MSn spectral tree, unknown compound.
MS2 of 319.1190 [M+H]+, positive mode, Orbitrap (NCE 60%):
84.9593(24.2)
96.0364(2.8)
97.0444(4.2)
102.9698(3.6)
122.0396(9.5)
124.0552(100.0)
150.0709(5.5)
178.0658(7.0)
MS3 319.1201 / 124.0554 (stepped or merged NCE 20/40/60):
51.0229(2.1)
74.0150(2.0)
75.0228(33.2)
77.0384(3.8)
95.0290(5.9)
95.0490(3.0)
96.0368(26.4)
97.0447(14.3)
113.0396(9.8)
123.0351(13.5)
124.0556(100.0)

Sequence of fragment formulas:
C15H16FN4O3+, minus C8H9N3O3 gives C7H7FN+
Formula: C15H15FN4O3. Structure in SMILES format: Cc1noc(CNC(=O)C2CC(=O)N(c3ccc(F)cc3)C2)n1.
